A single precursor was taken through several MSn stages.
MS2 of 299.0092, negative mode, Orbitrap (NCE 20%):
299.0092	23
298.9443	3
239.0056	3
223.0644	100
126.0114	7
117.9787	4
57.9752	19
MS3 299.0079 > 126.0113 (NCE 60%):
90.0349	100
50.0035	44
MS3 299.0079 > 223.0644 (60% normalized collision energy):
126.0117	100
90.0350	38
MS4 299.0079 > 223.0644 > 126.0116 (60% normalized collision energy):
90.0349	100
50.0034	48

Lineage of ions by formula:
C12H12ClN2OS2- -(C6H7NOS2)-> C6H5ClN-
What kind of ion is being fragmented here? [M-H]-. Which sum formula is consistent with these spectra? C12H13ClN2OS2. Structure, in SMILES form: O=C(CCSC1=NCCS1)Nc1ccccc1Cl.
